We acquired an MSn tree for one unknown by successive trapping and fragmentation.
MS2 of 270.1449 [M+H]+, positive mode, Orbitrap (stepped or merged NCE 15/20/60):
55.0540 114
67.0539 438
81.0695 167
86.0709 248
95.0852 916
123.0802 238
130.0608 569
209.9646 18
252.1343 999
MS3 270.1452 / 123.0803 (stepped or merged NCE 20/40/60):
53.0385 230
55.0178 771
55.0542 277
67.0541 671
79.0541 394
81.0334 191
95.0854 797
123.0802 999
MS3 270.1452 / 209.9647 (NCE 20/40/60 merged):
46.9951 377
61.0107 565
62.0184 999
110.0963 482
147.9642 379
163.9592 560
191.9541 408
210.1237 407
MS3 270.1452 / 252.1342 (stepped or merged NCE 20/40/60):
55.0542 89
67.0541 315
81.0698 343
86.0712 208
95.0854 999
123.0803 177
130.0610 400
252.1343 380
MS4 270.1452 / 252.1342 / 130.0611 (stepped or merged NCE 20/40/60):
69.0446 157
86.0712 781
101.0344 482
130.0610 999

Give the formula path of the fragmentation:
C12H20N3O4+, minus C4H9N3O3 gives C8H11O+
C12H20N3O4+, minus H2O gives C12H18N3O3+, minus C8H10O gives C4H8N3O2+
Question: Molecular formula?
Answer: C12H19N3O4
Question: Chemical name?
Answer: 2-(1-hydroxycyclohexyl)-N-[2-(5-oxo-2,5-dihydro-1,2,4-oxadiazol-3-yl)ethyl]acetamide
Question: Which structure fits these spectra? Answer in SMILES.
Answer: O=C(CC1(O)CCCCC1)NCCc1nc(=O)o[nH]1
